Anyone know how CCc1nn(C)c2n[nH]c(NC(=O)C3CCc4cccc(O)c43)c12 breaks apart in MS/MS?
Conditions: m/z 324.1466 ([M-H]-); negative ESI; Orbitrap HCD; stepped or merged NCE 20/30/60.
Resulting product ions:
strong (>30%): 134.0596 [C6H6N4-] 149.0828 [C7H9N4-] 324.1464 [C17H18N5O2-]
medium (5-30%): 41.9982 [CNO-]
weak (<5%): 41.0142 119.0363 [C5H3N4-] 131.0497 [C9H7O-] 146.0605 [C9H8NO-] 174.0556 [C10H8NO2-] 175.0634
